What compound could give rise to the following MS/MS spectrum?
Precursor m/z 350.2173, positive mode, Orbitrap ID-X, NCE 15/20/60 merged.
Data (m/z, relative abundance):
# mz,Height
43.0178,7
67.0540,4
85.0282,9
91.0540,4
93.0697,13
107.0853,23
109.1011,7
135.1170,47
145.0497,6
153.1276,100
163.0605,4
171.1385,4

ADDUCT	[M+NH4]+
FORMULA	C16H28O7
CLASS	Prenol lipids / Terpene glycosides
SMILES	CC(C)C1=CCC(C)(O)C(OC2OC(CO)C(O)C(O)C2O)C1
